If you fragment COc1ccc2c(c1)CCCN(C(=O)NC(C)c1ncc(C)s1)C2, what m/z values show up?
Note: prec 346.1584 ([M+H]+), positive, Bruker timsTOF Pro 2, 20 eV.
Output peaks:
126.0376 38 C6H8NS+
135.0808 10 C9H11O+
161.0964 18 C11H13O+
169.0433 74 C7H9N2OS+
178.1230 100 C11H16NO+
204.1024 5 C12H14NO2+
221.1291 4 C12H17N2O2+
346.1587 8 C18H24N3O2S+
